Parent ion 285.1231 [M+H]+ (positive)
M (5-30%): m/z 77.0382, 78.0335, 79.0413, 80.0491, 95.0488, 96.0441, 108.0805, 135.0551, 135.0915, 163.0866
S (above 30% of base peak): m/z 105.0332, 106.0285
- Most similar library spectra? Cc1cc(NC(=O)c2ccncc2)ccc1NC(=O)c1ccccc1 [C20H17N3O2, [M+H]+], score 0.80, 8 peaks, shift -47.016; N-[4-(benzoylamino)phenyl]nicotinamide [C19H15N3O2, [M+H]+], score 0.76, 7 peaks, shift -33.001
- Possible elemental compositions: C16H16N2O3 (-0.9 ppm), C7H18FN6O3P (-1.3 ppm), C8H20N4O5S (+1.3 ppm), C11H25ClN2S2 (+3.7 ppm); 17 CHNOPSFCl formulas within 5 ppm
- State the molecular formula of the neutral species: C16H16N2O3
- Enter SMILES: O=C(NCCCOC(=O)c1ccccc1)c1ccncc1
- MS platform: Orbitrap ID-X
- Which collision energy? NCE 60
